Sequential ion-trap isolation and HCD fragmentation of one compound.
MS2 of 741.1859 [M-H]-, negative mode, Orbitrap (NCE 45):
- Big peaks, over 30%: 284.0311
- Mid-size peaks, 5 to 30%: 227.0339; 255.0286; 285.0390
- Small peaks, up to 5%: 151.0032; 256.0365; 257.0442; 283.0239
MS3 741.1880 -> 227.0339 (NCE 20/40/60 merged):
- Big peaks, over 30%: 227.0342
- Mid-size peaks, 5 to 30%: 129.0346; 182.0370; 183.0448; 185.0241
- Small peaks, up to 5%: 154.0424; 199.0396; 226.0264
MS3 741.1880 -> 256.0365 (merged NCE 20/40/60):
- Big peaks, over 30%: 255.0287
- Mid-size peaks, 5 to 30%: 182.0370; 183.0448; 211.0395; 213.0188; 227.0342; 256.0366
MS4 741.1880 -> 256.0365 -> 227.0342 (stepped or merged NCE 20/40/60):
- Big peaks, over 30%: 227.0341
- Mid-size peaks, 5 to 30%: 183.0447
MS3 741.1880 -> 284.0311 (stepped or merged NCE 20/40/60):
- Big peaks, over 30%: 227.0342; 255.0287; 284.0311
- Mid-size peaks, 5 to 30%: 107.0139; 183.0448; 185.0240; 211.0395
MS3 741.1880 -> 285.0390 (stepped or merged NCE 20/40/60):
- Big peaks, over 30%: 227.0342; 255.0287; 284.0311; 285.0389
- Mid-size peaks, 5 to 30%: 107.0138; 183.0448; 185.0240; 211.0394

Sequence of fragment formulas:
C32H37O20- -(C18H29O15)-> C14H8O5- -(CHO)-> C13H7O4-
C32H37O20- -(C17H29O14)-> C15H8O6-
C32H37O20- -(C17H28O14)-> C15H9O6-
1. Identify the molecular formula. C32H38O20
2. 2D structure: O=c1c(OC2OC(CO)C(O)C(OC3OC(CO)C(O)C(O)C3OC3OCC(O)C(O)C3O)C2O)c(-c2ccc(O)cc2)oc2cc(O)cc(O)c12
